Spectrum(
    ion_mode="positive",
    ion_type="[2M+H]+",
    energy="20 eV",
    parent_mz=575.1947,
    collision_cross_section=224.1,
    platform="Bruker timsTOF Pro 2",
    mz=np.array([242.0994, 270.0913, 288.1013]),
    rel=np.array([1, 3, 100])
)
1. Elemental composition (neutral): C11H17N3O4S
